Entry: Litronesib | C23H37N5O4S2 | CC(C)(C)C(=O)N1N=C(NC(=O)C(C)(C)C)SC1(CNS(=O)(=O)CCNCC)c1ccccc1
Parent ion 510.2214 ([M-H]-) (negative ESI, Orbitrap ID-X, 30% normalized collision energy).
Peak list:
MAJOR [over 30%]: 224.1398 [C11H18N3O2-]
MODERATE [5 to 30%]: 125.0716 [C6H9N2O-], 136.0434 [C4H10NO2S-], 235.1113
MINOR [up to 5%]: 285.0726 [C12H17N2O2S2-], 510.2219 [C23H36N5O4S2-]
